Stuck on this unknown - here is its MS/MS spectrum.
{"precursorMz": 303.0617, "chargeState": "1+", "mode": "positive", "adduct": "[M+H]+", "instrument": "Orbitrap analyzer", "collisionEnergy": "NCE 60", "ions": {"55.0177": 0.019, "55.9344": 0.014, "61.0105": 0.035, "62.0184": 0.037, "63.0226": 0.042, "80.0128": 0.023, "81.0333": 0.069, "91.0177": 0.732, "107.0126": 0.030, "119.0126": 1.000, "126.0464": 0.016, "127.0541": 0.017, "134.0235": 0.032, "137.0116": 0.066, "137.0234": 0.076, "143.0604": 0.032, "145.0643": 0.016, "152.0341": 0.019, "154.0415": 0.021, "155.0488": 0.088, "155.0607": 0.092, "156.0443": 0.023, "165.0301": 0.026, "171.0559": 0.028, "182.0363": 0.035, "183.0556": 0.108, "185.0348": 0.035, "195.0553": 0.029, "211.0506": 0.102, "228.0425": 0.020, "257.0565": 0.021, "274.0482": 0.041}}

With [M+H]+ as the ion type, we get M = 303.0617 - 1.0073 = 302.0544.
Within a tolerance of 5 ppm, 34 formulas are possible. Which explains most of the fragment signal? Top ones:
C14H10N2O6 +1.8 ppm, 97%
C11H11FN2O7 -2.0 ppm, 81%
C12H12F2N2O3S +2.5 ppm, 89%
C15H6N6O2 -2.6 ppm, 91%
C9H11ClN6O4 +4.6 ppm, 87%
Annotation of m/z 137.0234 as C7H5O3+ requires C14H10N2O6; C15H6N6O2 cannot supply it.
In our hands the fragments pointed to C14H10N2O6: +1.8 ppm, RDBE 11.
Explaining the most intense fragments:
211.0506 C12H7N2O2+, loss of C2H4O4
183.0556 C11H7N2O+, loss of C3H4O5
137.0234 C7H5O3+, loss of C7H6N2O3
119.0126 C7H3O2+, loss of C7H8N2O4
91.0177 C6H3O+, loss of C8H8N2O5
Structural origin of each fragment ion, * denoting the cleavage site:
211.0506 *c1cc(N=Nc2ccc(O)c(*)c2)ccc1O
Answer: Olsalazine; C14H10N2O6; O=C(O)c1cc(N=Nc2ccc(O)c(C(=O)O)c2)ccc1O
To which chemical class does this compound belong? Azobenzenes
